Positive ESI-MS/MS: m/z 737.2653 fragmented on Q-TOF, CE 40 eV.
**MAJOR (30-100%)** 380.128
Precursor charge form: [2M+Na]+
Monoisotopic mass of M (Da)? 357.1376
Chemical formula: C20H20FNO4
Formula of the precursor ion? C40H40F2N2NaO8+
IHD? 11
